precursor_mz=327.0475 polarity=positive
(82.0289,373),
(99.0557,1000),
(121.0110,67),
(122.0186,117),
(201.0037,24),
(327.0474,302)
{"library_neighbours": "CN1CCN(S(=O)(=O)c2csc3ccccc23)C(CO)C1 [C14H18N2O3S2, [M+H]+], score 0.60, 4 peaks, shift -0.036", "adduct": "[M+H]+", "neutral_mass": "326.0395", "candidate_formulas": "C13H14N2O4S2 (+2.2 ppm), C10H7FN6O6 (-2.7 ppm), C14H15O5PS (+7.5 ppm), C13H6F4N4O2 (-7.6 ppm), C10H15F5O2S2 (-9.6 ppm); 106 CHNOPSFCl formulas within 10 ppm", "formula": "C13H14N2O4S2", "precursor_ion": "C13H15N2O4S2+", "fragments": "122.0186 C7H6S+, 121.0110 C7H5S+, 99.0557 C4H7N2O+, 82.0289 C4H4NO+", "rdbe": "8", "smiles": "Cc1cc(NC(=O)CSc2ccc(S(C)(=O)=O)cc2)on1", "instrument": "Bruker timsTOF Pro 2", "collision_energy": "stepped 20/40/60 eV", "ccs": "158.9"}
